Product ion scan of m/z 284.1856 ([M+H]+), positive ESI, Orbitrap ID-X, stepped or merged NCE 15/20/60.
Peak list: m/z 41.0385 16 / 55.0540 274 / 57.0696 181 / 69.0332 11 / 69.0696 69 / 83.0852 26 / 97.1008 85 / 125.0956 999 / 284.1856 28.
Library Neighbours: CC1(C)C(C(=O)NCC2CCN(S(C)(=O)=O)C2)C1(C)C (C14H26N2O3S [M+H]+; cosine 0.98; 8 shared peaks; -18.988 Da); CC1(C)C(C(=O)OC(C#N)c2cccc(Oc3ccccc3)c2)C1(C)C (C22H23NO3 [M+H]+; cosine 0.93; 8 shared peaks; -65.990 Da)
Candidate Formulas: C15H25NO4 (-0.1 ppm), C9H26N5O3P (+3.5 ppm), C12H26FNO5 (-4.2 ppm); 8 CHNOPSFCl formulas within 5 ppm
Formula: C15H25NO4
Diagnostic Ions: 57.0696 = butyl cation
Smiles: C1CC(NC(=O)C2C(C)(C)C2(C)C)(C(=O)OC)CCO1
